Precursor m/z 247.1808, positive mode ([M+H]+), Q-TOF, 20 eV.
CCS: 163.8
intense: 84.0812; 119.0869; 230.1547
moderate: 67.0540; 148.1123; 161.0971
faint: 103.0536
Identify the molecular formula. C15H22N2O. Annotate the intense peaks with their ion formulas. 230.1547 C15H20NO+; 119.0869 C9H11+; 84.0812 C5H10N+. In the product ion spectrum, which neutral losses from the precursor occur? H3N (ammonia) to 230.1547. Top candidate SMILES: c1cc(C)cc(CC(=O)NCC(N)C2CC2)c1C.
